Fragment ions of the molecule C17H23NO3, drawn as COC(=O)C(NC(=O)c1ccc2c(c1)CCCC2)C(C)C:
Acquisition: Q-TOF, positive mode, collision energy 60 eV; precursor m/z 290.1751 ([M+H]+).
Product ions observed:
intense, over 30%: 91.0553 [C7H7+], 116.0632 [C9H8+]
moderate, 5 to 30%: 103.0550 [C8H7+], 115.0552 [C9H7+], 128.0628 [C10H8+], 129.0707 [C10H9+], 131.0863 [C10H11+], 159.0822 [C11H11O+]
faint, up to 5%: 127.0552 [C10H7+]
CCS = 171.4
